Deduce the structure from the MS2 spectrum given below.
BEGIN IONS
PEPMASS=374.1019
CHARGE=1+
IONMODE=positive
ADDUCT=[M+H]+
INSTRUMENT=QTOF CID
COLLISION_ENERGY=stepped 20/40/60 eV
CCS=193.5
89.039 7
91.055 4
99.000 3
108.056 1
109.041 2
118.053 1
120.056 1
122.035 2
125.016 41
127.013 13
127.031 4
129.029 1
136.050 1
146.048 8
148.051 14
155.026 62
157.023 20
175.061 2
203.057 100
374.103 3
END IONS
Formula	C17H16ClN5O3
Smiles	O=c1ccc(-n2ncc(C(=O)NCc3cc(Cl)ccc3OC)c2C)n[nH]1
